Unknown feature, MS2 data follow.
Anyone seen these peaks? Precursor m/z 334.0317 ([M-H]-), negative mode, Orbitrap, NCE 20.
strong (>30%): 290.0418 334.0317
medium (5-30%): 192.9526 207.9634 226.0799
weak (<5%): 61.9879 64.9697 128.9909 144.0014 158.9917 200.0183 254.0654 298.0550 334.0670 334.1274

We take [M-H]-, so the intact neutral weighs 334.0317 + 1.0073 = 335.0390 Da.
5 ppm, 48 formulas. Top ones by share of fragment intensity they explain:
C10H17F3NO2PS2 -0.2 ppm, 87%
C9H20Cl2N3O2PS -0.3 ppm, 95%
C11H11F2N3O5S +0.7 ppm, 85%
C12H15FNO5PS -0.8 ppm, 95%
C13H15ClFNO4S -1.4 ppm, 96%
Peak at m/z 128.9909: consistent with C6H3ClF- from C13H15ClFNO4S, impossible for C9H20Cl2N3O2PS.
Fragment-based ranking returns C13H15ClFNO4S; error = -1.4 ppm, RDBE = 6.
Taking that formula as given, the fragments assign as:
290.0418 C12H14ClFNO2S-, loss of carbon dioxide (CO2)
64.9697 HO2S-, loss of C13H13ClFNO2
Substructures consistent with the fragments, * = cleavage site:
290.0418 *CCC1CCCN1S(=O)(=O)c1cc(F)ccc1Cl
Assigned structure c1c(F)ccc(Cl)c1S(=O)(=O)N1CCCC1CCC(=O)O; molecular formula C13H15ClFNO4S.
